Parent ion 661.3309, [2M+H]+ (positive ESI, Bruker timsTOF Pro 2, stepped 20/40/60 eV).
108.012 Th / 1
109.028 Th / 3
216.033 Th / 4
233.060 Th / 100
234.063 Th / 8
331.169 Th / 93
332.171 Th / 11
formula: C15H26N2O4S
fragments: 216.033 C8H10NO4S+
smiles: CCC(CC)(CC)NC(=O)c1cc(S(=O)(=O)N(C)C)oc1C
